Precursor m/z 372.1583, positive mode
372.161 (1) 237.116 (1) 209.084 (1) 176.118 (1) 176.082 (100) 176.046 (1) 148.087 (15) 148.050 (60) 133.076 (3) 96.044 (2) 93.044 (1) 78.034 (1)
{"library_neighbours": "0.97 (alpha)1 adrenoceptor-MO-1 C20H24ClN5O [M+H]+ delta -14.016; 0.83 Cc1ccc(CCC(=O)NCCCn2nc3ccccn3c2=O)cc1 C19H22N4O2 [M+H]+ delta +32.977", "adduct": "[M+H]+", "candidate_formulas": "C14H27FNO7P (+0.3 ppm), C19H22ClN5O (-0.7 ppm), C9H19F6N7O2 (+1.6 ppm), C22H20F3NO (+3.6 ppm); 38 CHNOPSFCl formulas within 5 ppm", "formula": "C19H22ClN5O", "fragments": "176.082 C9H10N3O+, 148.087 C8H10N3+, 148.050 C7H6N3O+, 133.076 C8H9N2+", "class": "Diazinanes / Piperazines", "groups": "tertiary amine, aniline nitrogen, benzene ring, pyridine, piperazine, aryl chloride", "smiles": "O=c1n(CCCN2CCN(c3cccc(Cl)c3)CC2)nc2ccccn12", "name": "trazodone", "instrument": "Orbitrap ID-X", "collision_energy": "NCE 45%"}
